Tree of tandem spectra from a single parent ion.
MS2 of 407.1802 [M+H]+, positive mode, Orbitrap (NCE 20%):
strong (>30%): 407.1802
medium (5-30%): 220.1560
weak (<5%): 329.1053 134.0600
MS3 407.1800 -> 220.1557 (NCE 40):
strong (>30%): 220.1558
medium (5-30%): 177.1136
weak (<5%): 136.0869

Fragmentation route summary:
C19H22F3N6O+ -(C8H4F3NO)-> C11H18N5+
Question: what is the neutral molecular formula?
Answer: C19H21F3N6O
Question: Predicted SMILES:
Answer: CC1CN=C2C=C(N3CCN(C(=O)Nc4ccc(C(F)(F)F)cc4)CC3)N=CN21
Question: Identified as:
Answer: 4-{3-METHYL-2H,3H-IMIDAZO[1,2-C]PYRIMIDIN-7-YL}-N-[4-(TRIFLUOROMETHYL)PHENYL]PIPERAZINE-1-CARBOXAMIDE
